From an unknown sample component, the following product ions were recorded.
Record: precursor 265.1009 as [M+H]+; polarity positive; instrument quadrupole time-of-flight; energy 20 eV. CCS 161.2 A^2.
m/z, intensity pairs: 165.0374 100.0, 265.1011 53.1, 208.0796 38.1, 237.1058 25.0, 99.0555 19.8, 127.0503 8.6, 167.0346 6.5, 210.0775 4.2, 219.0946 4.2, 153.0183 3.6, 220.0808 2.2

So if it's [M+H]+, the molecule itself is 265.1009 - 1.0073 = 264.0936 Da.
Elemental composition C13H16N2O2S (+1.4 ppm, RDBE 7), picked from 24 formulas within 10 ppm.
Given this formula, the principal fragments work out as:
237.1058 C12H17N2OS+, loss of carbon monoxide (CO)
219.0946 C12H15N2S+, loss of CH2O2
208.0796 C11H14NOS+, loss of C2H3NO
165.0374 C9H9OS+, loss of C4H8N2O
127.0503 C5H7N2O2+, loss of C8H10S
99.0555 C4H7N2O+, loss of C9H10OS
Proposed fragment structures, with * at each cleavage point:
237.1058 *CN(CCN*)C(=O)c1csc2c1CCCC2
165.0374 *C(=O)c1csc2c1CCCC2
127.0503 *C(=O)N1CCNC(=O)C1
99.0555 *N1CCNC(=O)C1
Result: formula C13H16N2O2S, SMILES O=C1CN(C(=O)c2csc3c2CCCC3)CCN1
